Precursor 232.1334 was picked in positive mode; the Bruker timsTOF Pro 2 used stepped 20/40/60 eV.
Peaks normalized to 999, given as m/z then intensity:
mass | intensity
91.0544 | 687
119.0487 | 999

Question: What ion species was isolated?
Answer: [M+H-CH3OH]+
Question: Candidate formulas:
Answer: C15H21NO3 (+0.7 ppm), C13H23F2NS (+1.6 ppm), C8H21N7OS (-1.9 ppm); 8 CHNOPSFCl formulas within 10 ppm
Question: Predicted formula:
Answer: C15H21NO3
Question: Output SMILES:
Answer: c1cc(C)cc(C(=O)NC(CC(C)C)C(=O)OC)c1
